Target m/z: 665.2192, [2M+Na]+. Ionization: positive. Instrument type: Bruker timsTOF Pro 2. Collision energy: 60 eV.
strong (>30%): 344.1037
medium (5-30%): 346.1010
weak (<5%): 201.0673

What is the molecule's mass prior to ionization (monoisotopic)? 321.1147. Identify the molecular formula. C15H19N3O3S. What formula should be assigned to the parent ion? C30H38N6NaO6S2+. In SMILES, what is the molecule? CS(=O)(=O)N1CCCC(NC(=O)c2cc3ccccc3[nH]2)C1. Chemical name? N-(1-methanesulfonylpiperidin-3-yl)-1H-indole-2-carboxamide.
